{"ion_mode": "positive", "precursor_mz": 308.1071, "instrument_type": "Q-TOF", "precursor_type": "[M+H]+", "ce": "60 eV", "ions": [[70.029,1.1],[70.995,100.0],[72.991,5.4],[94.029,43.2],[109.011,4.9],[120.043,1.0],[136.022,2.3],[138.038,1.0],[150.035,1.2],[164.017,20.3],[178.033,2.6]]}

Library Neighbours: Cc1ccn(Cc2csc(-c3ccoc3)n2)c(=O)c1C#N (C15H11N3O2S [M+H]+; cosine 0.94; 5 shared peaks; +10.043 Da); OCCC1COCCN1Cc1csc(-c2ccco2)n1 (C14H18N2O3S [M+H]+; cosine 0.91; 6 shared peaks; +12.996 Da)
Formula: C14H17N3O3S
Fragments: 164.017 C8H6NOS+; 94.029 C5H4NO+
Smiles: C1(C)CN(Cc2csc(-c3ccoc3)n2)CC(C(N)=O)O1
